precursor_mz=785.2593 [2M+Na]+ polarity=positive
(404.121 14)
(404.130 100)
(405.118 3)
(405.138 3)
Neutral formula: C17H23N3O5S. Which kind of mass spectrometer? Bruker timsTOF Pro 2. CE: 20 eV. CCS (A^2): 261.9.
